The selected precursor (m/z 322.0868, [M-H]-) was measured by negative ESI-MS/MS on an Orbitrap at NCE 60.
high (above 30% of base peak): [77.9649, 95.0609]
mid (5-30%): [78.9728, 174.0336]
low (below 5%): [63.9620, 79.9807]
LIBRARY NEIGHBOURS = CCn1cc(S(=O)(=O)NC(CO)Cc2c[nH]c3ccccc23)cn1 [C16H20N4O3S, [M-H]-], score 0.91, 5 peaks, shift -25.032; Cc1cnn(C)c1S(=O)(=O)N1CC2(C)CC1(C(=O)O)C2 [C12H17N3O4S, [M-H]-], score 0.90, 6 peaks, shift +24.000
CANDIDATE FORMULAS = C14H17N3O4S (+0.3 ppm), C11H21ClF3NO2S (+2.2 ppm), C16H19Cl2N3 (-4.7 ppm); 35 CHNOPSFCl formulas within 5 ppm
FORMULA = C14H17N3O4S
GROUPS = carboxylic acid, sulfonamide, benzene ring, pyrazole
SMILES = Cc1c(S(=O)(=O)NCC(C(=O)O)c2ccccc2)cnn1C
